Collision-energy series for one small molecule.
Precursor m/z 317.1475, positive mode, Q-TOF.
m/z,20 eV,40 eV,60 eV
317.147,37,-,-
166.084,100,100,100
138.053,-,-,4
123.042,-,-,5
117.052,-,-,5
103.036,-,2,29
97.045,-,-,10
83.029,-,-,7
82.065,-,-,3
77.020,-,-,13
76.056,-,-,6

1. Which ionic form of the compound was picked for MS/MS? [M+H]+
2. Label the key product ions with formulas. 166.084 C7H11F3N+, 103.036 C5H5F2+, 77.020 C3H3F2+
3. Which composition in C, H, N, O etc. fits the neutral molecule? C15H19F3N2O2
4. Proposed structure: COc1cccc(NC(=O)CN2CCCC(C(F)(F)F)C2)c1
